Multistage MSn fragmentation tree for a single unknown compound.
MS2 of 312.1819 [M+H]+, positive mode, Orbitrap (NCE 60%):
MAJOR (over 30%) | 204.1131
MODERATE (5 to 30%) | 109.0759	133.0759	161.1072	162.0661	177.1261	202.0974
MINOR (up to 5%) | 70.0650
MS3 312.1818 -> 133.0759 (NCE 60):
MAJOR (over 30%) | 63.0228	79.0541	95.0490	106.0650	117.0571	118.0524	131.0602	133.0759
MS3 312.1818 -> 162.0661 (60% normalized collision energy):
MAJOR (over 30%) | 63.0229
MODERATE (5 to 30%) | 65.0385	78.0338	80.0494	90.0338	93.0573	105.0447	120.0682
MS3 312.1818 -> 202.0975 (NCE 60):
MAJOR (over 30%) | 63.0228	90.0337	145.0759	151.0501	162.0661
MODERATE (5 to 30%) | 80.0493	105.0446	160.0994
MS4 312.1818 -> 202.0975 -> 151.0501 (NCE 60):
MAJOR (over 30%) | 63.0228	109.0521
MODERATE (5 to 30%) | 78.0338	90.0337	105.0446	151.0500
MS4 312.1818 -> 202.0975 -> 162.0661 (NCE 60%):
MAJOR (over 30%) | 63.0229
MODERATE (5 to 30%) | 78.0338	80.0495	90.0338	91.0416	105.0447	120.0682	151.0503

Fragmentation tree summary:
C17H22N5O+ -(C9H13N3O)-> C8H9N2+
C17H22N5O+ -(C9H14N2)-> C8H8N3O+
C17H22N5O+ -(C6H10N2)-> C11H12N3O+ -(C3H4)-> C8H8N3O+
FORMULA: C17H21N5O
SMILES: CCc1cc(C(=O)NCc2ccnc(N3CCCC3)c2)ncn1
